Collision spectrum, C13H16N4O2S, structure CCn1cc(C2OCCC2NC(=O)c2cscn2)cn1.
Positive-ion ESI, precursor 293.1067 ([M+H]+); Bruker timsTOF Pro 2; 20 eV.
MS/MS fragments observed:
109.077 = 3 / 111.986 = 23 / 129.012 = 5 / 135.091 = 4 / 137.072 = 8 / 137.108 = 3 / 147.092 = 36 / 163.111 = 14 / 164.118 = 16 / 165.103 = 36 / 167.028 = 4 / 179.028 = 11 / 197.038 = 100 / 232.091 = 5 / 245.086 = 4 / 257.087 = 10 / 263.097 = 15 / 275.097 = 70 / 293.108 = 11
CCS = 170.7
